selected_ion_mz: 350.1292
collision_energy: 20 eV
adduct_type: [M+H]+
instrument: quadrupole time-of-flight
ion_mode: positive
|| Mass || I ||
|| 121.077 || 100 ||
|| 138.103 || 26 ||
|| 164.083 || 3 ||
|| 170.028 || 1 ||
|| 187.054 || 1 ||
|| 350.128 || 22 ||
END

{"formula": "C15H19N5O3S", "groups": "sulfonamide; urea; benzene ring; pyrazole", "smiles": "NS(=O)(=O)c1cccc(CNC(=O)NC2CCCc3cn[nH]c32)c1"}
